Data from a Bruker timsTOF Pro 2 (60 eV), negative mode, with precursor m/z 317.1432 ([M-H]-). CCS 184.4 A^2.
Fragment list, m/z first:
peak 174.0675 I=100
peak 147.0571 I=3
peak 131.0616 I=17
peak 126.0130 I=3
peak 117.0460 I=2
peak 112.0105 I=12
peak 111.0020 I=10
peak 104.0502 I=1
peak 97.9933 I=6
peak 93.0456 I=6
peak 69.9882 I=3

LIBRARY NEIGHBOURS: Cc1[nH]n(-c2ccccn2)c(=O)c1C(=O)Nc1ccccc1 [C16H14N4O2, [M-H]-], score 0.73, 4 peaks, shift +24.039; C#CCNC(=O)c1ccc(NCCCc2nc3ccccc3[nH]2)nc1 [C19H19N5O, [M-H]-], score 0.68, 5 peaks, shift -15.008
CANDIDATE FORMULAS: C11H22F4N4S (+1.1 ppm), C16H22N4OS (-3.0 ppm), C16H28ClO2P (-3.4 ppm), C19H26S2 (+9.1 ppm); 36 CHNOPSFCl formulas within 10 ppm
FORMULA: C16H22N4OS
FRAGMENTS: 147.0571 C8H7N2O-, 131.0616 C8H7N2-, 112.0105 C4H4N2S-, 111.0020 C4H3N2S-, 97.9933 C3H2N2S-
RDBE: 8
GROUPS: amide; tertiary amine; pyridine; thiazole
SMILES: CCN(CC)Cc1csc(NC(=O)CCc2ccncc2)n1
